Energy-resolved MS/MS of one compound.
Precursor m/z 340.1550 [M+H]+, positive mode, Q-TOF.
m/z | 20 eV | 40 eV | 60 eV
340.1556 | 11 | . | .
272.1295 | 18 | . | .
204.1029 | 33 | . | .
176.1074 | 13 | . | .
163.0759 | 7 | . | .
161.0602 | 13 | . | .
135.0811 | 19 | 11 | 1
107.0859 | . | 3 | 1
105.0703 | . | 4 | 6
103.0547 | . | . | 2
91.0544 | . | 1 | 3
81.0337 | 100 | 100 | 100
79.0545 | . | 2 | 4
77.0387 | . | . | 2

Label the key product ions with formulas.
272.1295 C16H18NO3+; 204.1029 C12H14NO2+; 176.1074 C11H14NO+; 161.0602 C10H9O2+; 135.0811 C9H11O+; 81.0337 C5H5O+
What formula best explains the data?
C20H21NO4
Proposed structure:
CCc1ccc(OCC(=O)N(Cc2ccco2)Cc2ccco2)cc1
Name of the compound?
2-(4-ethylphenoxy)-N,N-bis[(furan-2-yl)methyl]acetamide
